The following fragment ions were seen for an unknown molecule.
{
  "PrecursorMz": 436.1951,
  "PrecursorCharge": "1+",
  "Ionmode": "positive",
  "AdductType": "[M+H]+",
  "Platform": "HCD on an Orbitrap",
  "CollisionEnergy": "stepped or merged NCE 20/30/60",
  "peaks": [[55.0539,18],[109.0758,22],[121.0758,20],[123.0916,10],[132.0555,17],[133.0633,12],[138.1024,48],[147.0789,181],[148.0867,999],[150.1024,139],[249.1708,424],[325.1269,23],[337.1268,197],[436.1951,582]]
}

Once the [M+H]+ adduct is accounted for, M = 436.1951 - 1.0073 = 435.1878 Da.
Elemental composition C21H24F3N5O2 (-0.9 ppm, RDBE 11), picked from 71 formulas within 5 ppm.
Fragment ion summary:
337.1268 C16H16F3N4O+, loss of C5H9NO
249.1708 C13H21N4O+, loss of C8H4F3NO
150.1024 C8H12N3+, loss of C13H13F3N2O2
148.0867 C8H10N3+, loss of C13H15F3N2O2
147.0789 C8H9N3+, loss of C13H16F3N2O2
We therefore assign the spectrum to Cn1c(CNC(=O)C2CCC2)nc2c1CN(C(=O)Nc1ccc(C(F)(F)F)cc1)CC2, a compound of formula C21H24F3N5O2.
